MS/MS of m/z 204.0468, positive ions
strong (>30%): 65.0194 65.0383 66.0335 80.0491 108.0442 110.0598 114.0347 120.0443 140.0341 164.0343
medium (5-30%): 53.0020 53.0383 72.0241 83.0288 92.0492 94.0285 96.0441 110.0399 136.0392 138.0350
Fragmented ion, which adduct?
[M+H]+
MolecularFormula:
C8H7F2NO3
Identify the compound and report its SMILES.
O=C(O)c1ccn(CC(F)F)c(=O)c1
Instrument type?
Orbitrap ID-X
Energy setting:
NCE 60%
